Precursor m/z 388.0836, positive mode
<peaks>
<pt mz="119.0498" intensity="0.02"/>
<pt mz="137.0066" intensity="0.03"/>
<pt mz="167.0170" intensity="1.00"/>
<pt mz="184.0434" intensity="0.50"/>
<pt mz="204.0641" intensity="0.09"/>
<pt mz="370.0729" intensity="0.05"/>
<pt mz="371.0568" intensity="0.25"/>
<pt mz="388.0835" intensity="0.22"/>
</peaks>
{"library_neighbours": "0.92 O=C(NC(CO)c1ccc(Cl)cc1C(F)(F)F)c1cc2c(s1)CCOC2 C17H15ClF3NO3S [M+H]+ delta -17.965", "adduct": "[M+H]+", "candidate_formulas": "C12H20ClF2N5OS2 (-0.7 ppm), C17H16F3NO4S (+2.9 ppm), C16H14N5O5P (+7.9 ppm), C8H15F5N5O5P (+8.3 ppm), C13H18ClF3N3O3P (+9.5 ppm); 164 CHNOPSFCl formulas within 10 ppm", "formula": "C17H16F3NO4S", "fragments": "371.0568 C17H14F3O4S+, 370.0729 C17H15F3NO3S+, 204.0641 C9H9F3NO+", "smiles": "O=C(NC(CO)c1ccccc1OC(F)(F)F)c1cc2c(s1)CCOC2", "instrument": "Bruker timsTOF Pro 2", "collision_energy": "20 eV", "ccs": "184.8"}
